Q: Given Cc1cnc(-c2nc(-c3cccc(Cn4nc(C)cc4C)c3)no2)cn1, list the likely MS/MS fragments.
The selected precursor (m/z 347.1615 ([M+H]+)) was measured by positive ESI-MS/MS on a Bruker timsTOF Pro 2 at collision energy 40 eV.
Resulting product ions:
(251.093 100) [C14H11N4O+]  (93.046 13) [C5H5N2+]  (132.045 9)  (121.041 4)
